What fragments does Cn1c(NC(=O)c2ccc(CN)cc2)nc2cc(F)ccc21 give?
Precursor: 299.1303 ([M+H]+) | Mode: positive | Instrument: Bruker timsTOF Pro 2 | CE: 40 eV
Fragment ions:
134.061 | 1000 (C8H8NO+); 89.039 | 473 (C7H5+); 135.045 | 394; 105.034 | 254 (C7H5O+); 106.065 | 201 (C7H8N+); 116.050 | 161 (C8H6N+); 79.054 | 116 (C6H7+); 107.049 | 100 (C7H7O+); 77.039 | 60 (C6H5+); 91.054 | 26 (C7H7+)
